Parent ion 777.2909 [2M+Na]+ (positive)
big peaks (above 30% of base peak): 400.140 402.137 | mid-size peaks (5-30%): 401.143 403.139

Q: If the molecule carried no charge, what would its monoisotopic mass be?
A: 377.1506
Q: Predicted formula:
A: C19H24ClN3O3
Q: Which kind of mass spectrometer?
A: Bruker timsTOF Pro 2
Q: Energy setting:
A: 40 eV
Q: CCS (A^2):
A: 275.3
